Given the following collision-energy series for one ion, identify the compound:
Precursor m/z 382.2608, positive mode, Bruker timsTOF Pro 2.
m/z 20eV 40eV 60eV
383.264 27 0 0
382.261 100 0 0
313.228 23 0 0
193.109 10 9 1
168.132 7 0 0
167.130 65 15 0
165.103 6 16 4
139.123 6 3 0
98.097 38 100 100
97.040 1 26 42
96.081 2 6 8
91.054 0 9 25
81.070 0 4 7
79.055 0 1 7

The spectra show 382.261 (C22H32N5O+) as the strongest signal at low energy, with 98.097 (C6H12N+) taking its place at high energy.
What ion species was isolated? [M+H]+
Which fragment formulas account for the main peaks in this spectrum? 313.228 C20H29N2O+, 167.130 C8H15N4+, 165.103 C9H13N2O+, 98.097 C6H12N+, 97.040 C4H5N2O+, 91.054 C7H7+
Best-fit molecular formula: C22H31N5O
In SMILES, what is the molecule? O=C(NCC1(Cc2ccccc2)CCCC1)N1CCC(Cn2ccnn2)CC1
